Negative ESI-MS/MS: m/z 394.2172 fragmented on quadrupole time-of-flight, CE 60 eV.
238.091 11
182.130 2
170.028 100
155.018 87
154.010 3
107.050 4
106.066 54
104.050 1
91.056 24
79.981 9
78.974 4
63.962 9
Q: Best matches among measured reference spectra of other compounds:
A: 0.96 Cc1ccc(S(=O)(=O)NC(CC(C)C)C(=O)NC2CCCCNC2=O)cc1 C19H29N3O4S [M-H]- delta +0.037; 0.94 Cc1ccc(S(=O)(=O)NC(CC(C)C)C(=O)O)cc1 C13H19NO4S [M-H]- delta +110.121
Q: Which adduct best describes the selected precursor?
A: [M-H]-
Q: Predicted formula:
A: C20H33N3O3S
Q: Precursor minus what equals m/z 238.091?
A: C8H16N2O
Q: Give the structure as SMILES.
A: CCN1CCC(NC(=O)C(CC(C)C)NS(=O)(=O)c2ccc(C)cc2)CC1
Q: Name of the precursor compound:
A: N-(1-ethylpiperidin-4-yl)-4-methyl-2-(4-methylbenzenesulfonamido)pentanamide
